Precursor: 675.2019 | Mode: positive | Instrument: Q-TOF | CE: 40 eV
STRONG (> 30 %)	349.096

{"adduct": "[2M+Na]+", "formula": "C18H15FN2O3"}
